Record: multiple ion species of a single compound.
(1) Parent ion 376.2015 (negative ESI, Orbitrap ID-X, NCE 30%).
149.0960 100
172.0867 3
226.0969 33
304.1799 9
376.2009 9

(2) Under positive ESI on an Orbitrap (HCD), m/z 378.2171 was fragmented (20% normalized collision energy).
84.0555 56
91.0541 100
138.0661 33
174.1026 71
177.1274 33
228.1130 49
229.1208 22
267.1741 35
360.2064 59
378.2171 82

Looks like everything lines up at 377.2088 from 376.2015 as [M-H]-; 377.2098 from 378.2171 as [M+H]+ neutral.
- Formula: C23H27N3O2
- Major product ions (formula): from the [M-H]- precursor, 304.1799 C20H22N3-; 226.0969 C13H12N3O-
- Structure, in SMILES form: Cc1ccc(C(C)C)c(OC(C)C(=O)Nc2ccnn2Cc2ccccc2)c1
